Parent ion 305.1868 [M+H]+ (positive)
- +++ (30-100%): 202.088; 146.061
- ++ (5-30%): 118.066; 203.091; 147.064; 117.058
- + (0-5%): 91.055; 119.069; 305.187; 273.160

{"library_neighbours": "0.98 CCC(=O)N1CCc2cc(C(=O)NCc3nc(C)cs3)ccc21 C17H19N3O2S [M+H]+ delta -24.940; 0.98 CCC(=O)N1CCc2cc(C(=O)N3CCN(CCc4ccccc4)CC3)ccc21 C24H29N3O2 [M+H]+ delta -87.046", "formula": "C17H24N2O3", "diagnostic_ions": "91.055 = benzyl/tropylium", "rdbe": "7", "smiles": "CCC(=O)N1CCc2cc(C(=O)NC(CC)COC)ccc21", "instrument": "Bruker timsTOF Pro 2", "collision_energy": "stepped 20/40/60 eV", "ccs": "177.8"}
